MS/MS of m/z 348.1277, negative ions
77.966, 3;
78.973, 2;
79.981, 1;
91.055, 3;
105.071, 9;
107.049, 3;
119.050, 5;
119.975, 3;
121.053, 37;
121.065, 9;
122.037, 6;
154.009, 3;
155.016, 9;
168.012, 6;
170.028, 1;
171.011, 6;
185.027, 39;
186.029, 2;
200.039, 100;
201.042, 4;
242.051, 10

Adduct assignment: [M-H]-
Neutral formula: C18H23NO4S
Peak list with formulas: 200.039 C8H10NO3S-; 185.027 C8H9O3S-; 155.016 C7H7O2S-; 121.065 C8H9O-; 105.071 C8H9-
Report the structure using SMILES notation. COc1ccc(C)cc1S(=O)(=O)NC(CO)Cc1ccccc1C
What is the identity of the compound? N-[1-hydroxy-3-(2-methylphenyl)propan-2-yl]-2-methoxy-5-methylbenzene-1-sulfonamide
Instrument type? Bruker timsTOF Pro 2
Which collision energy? 40 eV
Collision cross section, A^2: 180.6
